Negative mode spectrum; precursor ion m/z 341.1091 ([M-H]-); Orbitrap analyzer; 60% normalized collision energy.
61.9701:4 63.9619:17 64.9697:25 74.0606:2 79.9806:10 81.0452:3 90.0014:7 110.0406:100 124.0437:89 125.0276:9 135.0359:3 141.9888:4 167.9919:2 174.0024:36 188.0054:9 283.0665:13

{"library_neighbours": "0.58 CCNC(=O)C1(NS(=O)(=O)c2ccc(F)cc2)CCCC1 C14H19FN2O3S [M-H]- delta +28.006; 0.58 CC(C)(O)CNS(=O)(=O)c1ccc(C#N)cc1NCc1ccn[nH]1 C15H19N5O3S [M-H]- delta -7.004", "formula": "C14H19FN4O3S", "precursor_ion": "C14H18FN4O3S-", "fragments": "124.0437 C3H10NO2S-, 110.0406 C6H5FN-, 64.9697 HO2S-", "smiles": "CC(CO)NS(=O)(=O)c1cc(F)ccc1NCc1ccn(C)n1"}
